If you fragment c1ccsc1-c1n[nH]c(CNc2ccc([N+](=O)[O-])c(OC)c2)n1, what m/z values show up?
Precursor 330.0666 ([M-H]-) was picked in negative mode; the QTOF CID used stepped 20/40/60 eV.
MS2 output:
SMALL PEAKS, below 5%:
125.0120
MID-SIZE PEAKS, 5-30%:
94.0306 [C5H4NO-]
BIG PEAKS, above 30% of base peak:
122.0251 [C6H4NO2-] 152.0230 167.0465 [C7H7N2O3-] 330.0671 [C14H12N5O3S-]
CCS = 181.9
